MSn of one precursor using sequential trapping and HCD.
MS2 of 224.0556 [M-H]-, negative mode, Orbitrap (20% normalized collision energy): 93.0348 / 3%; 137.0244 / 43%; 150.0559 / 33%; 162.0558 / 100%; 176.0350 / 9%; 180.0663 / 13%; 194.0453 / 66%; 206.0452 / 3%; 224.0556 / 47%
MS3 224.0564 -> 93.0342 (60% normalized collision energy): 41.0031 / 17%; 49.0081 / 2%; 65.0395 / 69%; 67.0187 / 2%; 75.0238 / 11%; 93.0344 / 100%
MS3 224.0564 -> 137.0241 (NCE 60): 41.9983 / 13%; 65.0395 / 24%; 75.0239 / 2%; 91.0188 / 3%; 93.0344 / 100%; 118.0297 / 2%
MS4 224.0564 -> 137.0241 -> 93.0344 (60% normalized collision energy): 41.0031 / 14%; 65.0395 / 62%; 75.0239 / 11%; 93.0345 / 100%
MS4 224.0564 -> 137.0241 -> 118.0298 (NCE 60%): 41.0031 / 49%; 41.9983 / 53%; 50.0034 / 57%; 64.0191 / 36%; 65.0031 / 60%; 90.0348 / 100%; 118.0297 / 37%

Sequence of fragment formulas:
C10H10NO5- -(C4H5NO4)-> C6H5O-
Determine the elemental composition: C10H11NO5
Q: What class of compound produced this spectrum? Benzenoids > Benzene and substituted derivatives > Benzoic acids and derivatives
Identify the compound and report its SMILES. O=C(NC(CO)C(=O)O)c1ccccc1O
Which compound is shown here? Madurastatin B2
